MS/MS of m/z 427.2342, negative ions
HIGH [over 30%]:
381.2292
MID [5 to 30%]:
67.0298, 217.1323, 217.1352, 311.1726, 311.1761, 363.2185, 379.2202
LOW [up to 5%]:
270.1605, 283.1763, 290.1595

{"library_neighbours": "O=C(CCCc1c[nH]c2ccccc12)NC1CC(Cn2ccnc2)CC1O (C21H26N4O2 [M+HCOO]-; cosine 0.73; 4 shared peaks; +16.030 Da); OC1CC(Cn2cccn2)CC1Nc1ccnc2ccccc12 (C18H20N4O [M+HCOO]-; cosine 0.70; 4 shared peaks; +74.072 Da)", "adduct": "[M+HCOO]-", "candidate_formulas": "C17H30F4N4O (+1.1 ppm), C18H35FO7 (-1.8 ppm), C22H30N4O2 (-2.3 ppm); 39 CHNOPSFCl formulas within 10 ppm", "formula": "C22H30N4O2", "fragments": "381.2292 C22H29N4O2-, 217.1352 C13H17N2O-, 67.0298 C3H3N2-", "groups": "amide, alcohol, tertiary amine, benzene ring, piperidine, pyrazole", "name": "rac-1-benzyl-N-[(1R,2R)-2-hydroxy-4-[(1H-pyrazol-1-yl)methyl]cyclopentyl]piperidine-4-carboxamide", "smiles": "O=C(NC1CC(Cn2cccn2)CC1O)C1CCN(Cc2ccccc2)CC1", "instrument": "Bruker timsTOF Pro 2", "collision_energy": "40 eV", "ccs": "215.4"}
